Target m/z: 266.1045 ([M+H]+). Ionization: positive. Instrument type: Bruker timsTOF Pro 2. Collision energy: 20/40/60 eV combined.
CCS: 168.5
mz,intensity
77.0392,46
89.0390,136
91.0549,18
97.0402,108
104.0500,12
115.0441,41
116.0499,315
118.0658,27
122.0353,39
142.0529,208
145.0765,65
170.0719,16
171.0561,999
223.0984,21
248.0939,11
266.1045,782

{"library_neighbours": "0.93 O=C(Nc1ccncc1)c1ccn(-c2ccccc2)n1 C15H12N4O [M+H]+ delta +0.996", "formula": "C14H11N5O", "precursor_ion": "C14H12N5O+", "fragments": "171.0561 C10H7N2O+; 145.0765 C9H9N2+; 142.0529 C9H6N2+; 122.0353 C5H4N3O+; 97.0402 C4H5N2O+; 77.0392 C6H5+", "smiles": "O=C(Nc1cnccn1)c1ccn(-c2ccccc2)n1"}
